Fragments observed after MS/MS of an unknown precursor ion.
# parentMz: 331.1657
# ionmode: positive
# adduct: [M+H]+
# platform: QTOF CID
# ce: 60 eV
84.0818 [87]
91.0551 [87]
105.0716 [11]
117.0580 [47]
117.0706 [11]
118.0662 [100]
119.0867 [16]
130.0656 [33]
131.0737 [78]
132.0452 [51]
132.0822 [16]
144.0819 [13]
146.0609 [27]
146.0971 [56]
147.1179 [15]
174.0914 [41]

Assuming [M+H]+, what neutral mass results? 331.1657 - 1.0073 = 330.1584 Da.
Accurate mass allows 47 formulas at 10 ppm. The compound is C18H22N2O4 (+1.4 ppm, 9 rings plus double bonds).
Main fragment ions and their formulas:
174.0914 C11H12NO+, loss of C7H11NO3
146.0971 C10H12N+, loss of C8H11NO4
132.0452 C8H6NO+, loss of C10H17NO3
131.0737 C9H9N+, loss of C9H14NO4
130.0656 C9H8N+, loss of C9H15NO4
118.0662 C8H8N+, loss of C10H15NO4
117.0580 C8H7N+, loss of C10H16NO4
91.0551 C7H7+, loss of C11H16N2O4
84.0818 C5H10N+, loss of C13H13NO4
Fragment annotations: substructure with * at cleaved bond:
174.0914 *C1CCN(c2ccc(C)cc2)C1=O
132.0452 *C(=O)N(*)c1ccc(C)cc1
131.0737 *CCN(*)c1ccc(C)cc1
130.0656 *CCN(*)c1ccc(C)cc1
The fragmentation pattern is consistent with Cc1ccc(N2CCC(C(=O)N3CCC(C)(C(=O)O)C3)C2=O)cc1, formula C18H22N2O4.
